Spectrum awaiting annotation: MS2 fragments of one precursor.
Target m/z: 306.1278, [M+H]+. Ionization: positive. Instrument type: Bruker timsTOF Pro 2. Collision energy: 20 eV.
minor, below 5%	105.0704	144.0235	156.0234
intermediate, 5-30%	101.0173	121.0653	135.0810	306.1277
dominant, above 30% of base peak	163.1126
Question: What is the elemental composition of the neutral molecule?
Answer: C15H19N3O2S
Question: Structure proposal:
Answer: CCCOc1cc(C)ccc1CNC(=O)c1snnc1C
